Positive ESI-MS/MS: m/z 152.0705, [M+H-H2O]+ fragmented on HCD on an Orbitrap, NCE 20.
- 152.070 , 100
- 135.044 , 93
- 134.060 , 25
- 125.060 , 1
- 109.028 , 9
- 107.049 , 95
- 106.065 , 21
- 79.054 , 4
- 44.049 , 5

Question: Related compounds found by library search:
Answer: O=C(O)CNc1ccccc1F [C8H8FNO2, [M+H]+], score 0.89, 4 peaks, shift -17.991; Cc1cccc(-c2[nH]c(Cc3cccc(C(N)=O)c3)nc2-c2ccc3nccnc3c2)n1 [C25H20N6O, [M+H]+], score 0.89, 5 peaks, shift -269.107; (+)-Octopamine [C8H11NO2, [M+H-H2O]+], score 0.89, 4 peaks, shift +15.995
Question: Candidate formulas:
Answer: C8H11NO3 (-0.6 ppm), C6H13F2NS (+0.7 ppm)
Question: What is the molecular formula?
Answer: C8H11NO3
Question: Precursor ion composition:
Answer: C8H10NO2+
Question: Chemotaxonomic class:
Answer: Phenols / Benzenediols
Question: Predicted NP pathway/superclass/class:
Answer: Alkaloids; Tyrosine alkaloids
Question: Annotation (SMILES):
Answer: NCC(O)c1ccc(O)c(O)c1
Question: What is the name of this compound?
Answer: norepinephrine
